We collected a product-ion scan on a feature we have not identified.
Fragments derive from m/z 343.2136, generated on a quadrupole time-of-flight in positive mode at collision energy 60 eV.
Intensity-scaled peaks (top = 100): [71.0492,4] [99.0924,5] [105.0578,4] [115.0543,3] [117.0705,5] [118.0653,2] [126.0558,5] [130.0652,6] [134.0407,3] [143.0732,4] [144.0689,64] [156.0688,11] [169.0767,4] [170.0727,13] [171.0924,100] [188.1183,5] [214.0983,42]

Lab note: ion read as [M+H]+, so M = 343.2136 - 1.0073 = 342.2063 Da.
Accurate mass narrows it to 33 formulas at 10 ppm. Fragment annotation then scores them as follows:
C10H28FN8O2P +1.9 ppm, 81%
C19H26N4O2 +2.2 ppm, 99%
C9H24F2N10O2 +3.4 ppm, 58%
C24H26N2 -9.6 ppm, 74%
Taking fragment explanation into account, C19H26N4O2 ranks highest (+2.2 ppm; RDBE 9).
Major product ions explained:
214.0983 C12H12N3O+, loss of C7H15NO
188.1183 C11H14N3+, loss of C8H13NO2
171.0924 C11H11N2+, loss of C8H16N2O2
170.0727 C10H8N3+, loss of C9H19NO2
156.0688 C10H8N2+, loss of C9H19N2O2
144.0689 C9H8N2+, loss of C10H19N2O2
130.0652 C9H8N+, loss of C10H19N3O2
126.0558 C6H8NO2+, loss of C13H19N3
99.0924 C5H11N2+, loss of C14H16N2O2
Fragment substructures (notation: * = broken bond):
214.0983 *C(=O)NC(C)c1cccc(-n2ccnc2)c1
188.1183 *NC(C)c1cccc(-n2ccnc2)c1
171.0924 *C(C)c1cccc(-n2ccnc2)c1
170.0727 *NC(*)c1cccc(-n2ccnc2)c1
Structure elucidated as CC(CC1CCCO1)NC(=O)NC(C)c1cccc(-n2ccnc2)c1; its formula is C19H26N4O2.
